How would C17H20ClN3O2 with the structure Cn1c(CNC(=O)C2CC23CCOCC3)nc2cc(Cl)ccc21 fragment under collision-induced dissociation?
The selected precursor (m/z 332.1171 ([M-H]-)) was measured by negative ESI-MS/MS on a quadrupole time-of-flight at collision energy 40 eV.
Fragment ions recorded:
129.0449 (5), 135.9954 (10), 165.0225 (100), 178.0177 (7), 179.0377 (2), 180.0325 (3)
